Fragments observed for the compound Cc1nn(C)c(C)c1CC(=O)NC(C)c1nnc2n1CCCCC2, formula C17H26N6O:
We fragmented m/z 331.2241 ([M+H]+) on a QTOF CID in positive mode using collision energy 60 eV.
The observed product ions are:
MAJOR (above 30% of base peak):
123.0920 [C7H11N2+],138.1029 [C7H12N3+]
MODERATE (5-30%):
96.0555 [C4H6N3+],122.0717 [C6H8N3+],164.1186 [C9H14N3+],109.0635,108.0557 [C5H6N3+],83.0477,151.0869 [C8H11N2O+]
MINOR (below 5%):
82.0652,82.0399 [C3H4N3+]
